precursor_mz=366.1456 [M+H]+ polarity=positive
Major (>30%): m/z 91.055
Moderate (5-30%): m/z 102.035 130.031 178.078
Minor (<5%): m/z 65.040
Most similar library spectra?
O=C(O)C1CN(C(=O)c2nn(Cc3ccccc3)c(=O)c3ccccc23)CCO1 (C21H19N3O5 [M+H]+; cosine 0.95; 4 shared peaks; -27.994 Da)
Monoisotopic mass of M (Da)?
365.1376
What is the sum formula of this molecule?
C20H19N3O4
What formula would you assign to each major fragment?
130.031 C8H4NO+; 91.055 C7H7+
Which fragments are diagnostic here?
91.055 = benzyl/tropylium
Any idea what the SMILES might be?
CC(CNC(=O)c1nn(Cc2ccccc2)c(=O)c2ccccc12)C(=O)O
Which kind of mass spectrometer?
Bruker timsTOF Pro 2
CE:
60 eV
CCS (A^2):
186.0
